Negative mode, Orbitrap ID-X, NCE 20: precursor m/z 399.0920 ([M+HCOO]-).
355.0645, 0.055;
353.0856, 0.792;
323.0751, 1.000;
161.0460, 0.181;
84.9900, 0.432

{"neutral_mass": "354.0940", "candidate_formulas": "C15H13F3N4O3 (-0.5 ppm), C14H24Cl2N2O2S (+0.7 ppm), C7H15ClF4N8O2 (-1.3 ppm), C14H20F2O6S (-3.0 ppm), C20H18O4S (+3.4 ppm); 58 CHNOPSFCl formulas within 5 ppm", "formula": "C15H13F3N4O3", "fragments": "353.0856 C15H12F3N4O3-, 323.0751 C14H10F3N4O2-, 84.9900 CF3O-", "neutral_losses": "CH2O2 (formic acid from the adduct) to 353.0856", "groups": "alcohol, benzene ring, pyrimidine, trifluoromethyl", "smiles": "Cc1noc2ncnc(NC(CO)c3ccccc3OC(F)(F)F)c12"}
